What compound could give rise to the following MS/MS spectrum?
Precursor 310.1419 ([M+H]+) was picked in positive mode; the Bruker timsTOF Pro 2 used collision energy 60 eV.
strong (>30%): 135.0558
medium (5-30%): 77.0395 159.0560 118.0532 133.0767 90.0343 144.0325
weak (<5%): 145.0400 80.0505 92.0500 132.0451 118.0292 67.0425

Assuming [M+H]+, subtracting the adduct gives 310.1419 - 1.0073 = 309.1346 Da for the neutral.
Accurate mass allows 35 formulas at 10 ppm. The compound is C15H15N7O (+2.6 ppm, 12 rings plus double bonds).
Fragment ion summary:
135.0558 C7H7N2O+, loss of C8H9N5
118.0532 C7H6N2+, loss of C8H10N5O
90.0343 C6H4N+, loss of C9H12N6O
77.0395 C6H5+, loss of C9H11N7O; phenyl
Rough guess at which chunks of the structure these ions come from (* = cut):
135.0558 *C(=O)c1n[nH]c2c1CCC2
90.0343 *Nc1cccc(*)c1
77.0395 *c1cccc(*)c1
Result: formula C15H15N7O, SMILES Cn1nnnc1-c1cccc(NC(=O)c2n[nH]c3c2CCC3)c1
